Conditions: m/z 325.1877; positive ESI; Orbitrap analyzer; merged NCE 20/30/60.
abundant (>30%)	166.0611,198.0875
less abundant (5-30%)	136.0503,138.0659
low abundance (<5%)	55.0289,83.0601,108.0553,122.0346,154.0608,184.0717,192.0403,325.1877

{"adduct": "[M+H]+", "formula": "C15H24N4O4", "smiles": "C(=O)(NCCCC(C)C)Nc1nc2n(c1C(=O)OC)CCOC2"}
